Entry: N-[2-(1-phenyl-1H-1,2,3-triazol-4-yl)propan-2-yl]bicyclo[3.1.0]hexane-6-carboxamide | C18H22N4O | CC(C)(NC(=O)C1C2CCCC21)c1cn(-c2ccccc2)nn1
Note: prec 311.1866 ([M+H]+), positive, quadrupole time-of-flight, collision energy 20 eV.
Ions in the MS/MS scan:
pico m/z 77.039, int. 0.02 "C6H5+"
pico m/z 104.050, int. 0.31 "C7H6N+"
pico m/z 143.073, int. 0.08
pico m/z 158.097, int. 1.00
pico m/z 176.108, int. 0.03
pico m/z 186.103, int. 0.29 "C11H12N3+"
pico m/z 311.187, int. 0.05 "C18H23N4O+"
CCS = 183.9
